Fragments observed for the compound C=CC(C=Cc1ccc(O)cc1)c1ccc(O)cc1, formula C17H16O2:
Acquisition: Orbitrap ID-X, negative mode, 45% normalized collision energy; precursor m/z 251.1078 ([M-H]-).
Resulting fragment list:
[93.034, 999]
[117.034, 203]
[119.050, 207]
[130.042, 167]
[143.050, 262]
[157.066, 237]
[235.076, 580]
[251.107, 246]
